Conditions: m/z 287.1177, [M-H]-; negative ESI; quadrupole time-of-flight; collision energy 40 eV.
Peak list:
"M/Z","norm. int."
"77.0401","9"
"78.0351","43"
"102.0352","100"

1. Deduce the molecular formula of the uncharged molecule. C19H16N2O
2. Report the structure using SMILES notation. O=C(NC(c1ccccc1)c1ccccc1)c1ccncc1
